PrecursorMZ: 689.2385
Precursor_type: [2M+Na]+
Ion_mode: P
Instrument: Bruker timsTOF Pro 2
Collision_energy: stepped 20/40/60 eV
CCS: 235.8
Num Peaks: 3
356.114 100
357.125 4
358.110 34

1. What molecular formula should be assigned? C17H20ClN3O2
2. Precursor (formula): C34H40Cl2N6NaO4+
3. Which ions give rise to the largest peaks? 356.114 C17H20ClN3NaO2+
